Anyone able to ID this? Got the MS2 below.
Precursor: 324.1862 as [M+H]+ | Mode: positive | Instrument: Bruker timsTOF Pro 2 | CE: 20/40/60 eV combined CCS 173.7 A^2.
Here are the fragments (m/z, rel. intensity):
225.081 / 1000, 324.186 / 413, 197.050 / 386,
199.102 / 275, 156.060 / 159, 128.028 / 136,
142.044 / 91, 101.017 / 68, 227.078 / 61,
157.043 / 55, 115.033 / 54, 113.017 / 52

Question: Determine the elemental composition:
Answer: C15H25N5OS
Question: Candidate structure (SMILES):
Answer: CCCC1CC1NC(=O)N1CCCN(c2nc(C)ns2)CC1
Question: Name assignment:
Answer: 4-(3-methyl-1,2,4-thiadiazol-5-yl)-N-(2-propylcyclopropyl)-1,4-diazepane-1-carboxamide
